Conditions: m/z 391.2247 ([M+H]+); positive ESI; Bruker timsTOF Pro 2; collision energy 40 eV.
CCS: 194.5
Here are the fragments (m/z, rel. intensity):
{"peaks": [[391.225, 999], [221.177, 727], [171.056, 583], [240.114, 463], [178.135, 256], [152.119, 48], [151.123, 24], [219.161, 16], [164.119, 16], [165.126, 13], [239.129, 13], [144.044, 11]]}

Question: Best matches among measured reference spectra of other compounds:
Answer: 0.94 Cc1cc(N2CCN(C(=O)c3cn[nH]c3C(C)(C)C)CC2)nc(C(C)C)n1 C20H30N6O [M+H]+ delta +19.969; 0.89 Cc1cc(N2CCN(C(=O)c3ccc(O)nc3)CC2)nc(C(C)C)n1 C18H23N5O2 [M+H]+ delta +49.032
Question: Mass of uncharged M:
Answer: 390.2168
Question: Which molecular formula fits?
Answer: C22H26N6O
Question: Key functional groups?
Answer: amide, benzene ring, piperazine, pyrazole, pyrimidine
Question: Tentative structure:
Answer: Cc1cc(N2CCN(C(=O)c3c[nH]nc3-c3ccccc3)CC2)nc(C(C)C)n1
Question: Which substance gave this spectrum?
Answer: 4-methyl-6-[4-(3-phenyl-1H-pyrazole-4-carbonyl)piperazin-1-yl]-2-(propan-2-yl)pyrimidine
